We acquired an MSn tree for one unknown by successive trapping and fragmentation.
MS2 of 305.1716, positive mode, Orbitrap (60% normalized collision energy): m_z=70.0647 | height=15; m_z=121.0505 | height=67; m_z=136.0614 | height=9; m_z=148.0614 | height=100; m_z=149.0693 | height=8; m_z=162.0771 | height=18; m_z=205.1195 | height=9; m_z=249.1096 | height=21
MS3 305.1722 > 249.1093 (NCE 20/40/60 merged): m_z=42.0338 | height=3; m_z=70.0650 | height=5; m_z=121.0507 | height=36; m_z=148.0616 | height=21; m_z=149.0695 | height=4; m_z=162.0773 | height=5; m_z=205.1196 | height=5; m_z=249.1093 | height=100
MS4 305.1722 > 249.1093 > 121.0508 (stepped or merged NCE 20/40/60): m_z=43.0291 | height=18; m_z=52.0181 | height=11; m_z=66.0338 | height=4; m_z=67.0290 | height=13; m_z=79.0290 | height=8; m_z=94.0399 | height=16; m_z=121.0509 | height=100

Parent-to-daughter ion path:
C14H21N6O2+ -(C4H8)-> C10H13N6O2+ -(C5H8N2O2)-> C5H5N4+
Q: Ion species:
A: [M+H]+
Q: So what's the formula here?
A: C14H20N6O2
Q: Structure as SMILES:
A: CN(C(=O)OC(C)(C)C)C1CN(c2ccc3nncn3n2)C1
